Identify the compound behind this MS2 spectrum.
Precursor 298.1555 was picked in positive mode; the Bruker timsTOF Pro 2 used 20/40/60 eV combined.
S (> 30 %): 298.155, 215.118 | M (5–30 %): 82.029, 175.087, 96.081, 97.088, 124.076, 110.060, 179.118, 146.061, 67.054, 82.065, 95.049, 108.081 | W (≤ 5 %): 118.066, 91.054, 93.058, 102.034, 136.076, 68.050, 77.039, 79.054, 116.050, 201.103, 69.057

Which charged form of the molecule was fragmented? [M+H]+. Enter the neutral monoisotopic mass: 297.1477. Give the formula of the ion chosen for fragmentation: C17H20N3O2+. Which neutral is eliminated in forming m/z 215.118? C4H5NO. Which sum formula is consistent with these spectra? C17H19N3O2. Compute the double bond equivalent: 10. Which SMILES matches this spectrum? Cc1cc(C2CCCN2CCOc2cccc(C#N)c2)on1.
